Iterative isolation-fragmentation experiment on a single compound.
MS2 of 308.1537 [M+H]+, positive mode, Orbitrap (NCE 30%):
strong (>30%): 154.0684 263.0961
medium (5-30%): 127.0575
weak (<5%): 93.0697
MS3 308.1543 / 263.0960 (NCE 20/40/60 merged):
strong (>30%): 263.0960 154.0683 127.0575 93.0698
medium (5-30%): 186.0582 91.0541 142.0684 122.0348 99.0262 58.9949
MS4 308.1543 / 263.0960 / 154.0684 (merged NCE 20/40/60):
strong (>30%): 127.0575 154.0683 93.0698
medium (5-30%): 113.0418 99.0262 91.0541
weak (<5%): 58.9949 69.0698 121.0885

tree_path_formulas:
C14H22N5OS+, minus C2H7N gives C12H15N4OS+, minus C4H3N3O gives C8H12NS+
Top-ranked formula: C14H21N5OS
What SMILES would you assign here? CN(C)C(=O)c1cn[nH]c1NCc1ncc(C(C)(C)C)s1
